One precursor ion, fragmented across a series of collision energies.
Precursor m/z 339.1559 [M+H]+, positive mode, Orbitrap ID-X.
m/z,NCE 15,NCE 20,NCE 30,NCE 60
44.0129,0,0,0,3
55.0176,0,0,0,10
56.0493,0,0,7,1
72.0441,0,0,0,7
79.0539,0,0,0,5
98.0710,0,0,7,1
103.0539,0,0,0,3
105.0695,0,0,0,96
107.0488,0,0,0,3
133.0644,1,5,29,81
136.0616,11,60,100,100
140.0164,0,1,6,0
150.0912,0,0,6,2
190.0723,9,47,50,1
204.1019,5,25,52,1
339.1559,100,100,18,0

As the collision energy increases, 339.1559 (C17H19N6O2+) gives way to 136.0616 (C5H6N5+) as the dominant ion.
Fragments: 204.1019 C12H14NO2+; 190.0723 C8H8N5O+; 136.0616 C5H6N5+; 133.0644 C9H9O+; 105.0695 C8H9+
Formula: C17H18N6O2
Smiles: Nc1ncnc2c1ncn2CCC(=O)NC1COc2ccccc2C1
